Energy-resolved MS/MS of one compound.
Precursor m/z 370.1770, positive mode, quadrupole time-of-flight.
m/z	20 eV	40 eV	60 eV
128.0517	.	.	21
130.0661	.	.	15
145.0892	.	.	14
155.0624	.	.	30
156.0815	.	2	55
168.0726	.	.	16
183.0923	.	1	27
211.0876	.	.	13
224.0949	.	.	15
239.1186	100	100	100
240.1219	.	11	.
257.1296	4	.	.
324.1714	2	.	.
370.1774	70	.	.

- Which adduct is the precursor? [M+H]+
- Major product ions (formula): 239.1186 C15H15N2O+, 211.0876 C13H11N2O+, 183.0923 C12H11N2+
- State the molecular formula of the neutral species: C20H23N3O4
- SMILES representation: CCc1ccc(-n2nc(C(=O)N3CCOC(C(=O)O)C3)c3c2CCC3)cc1
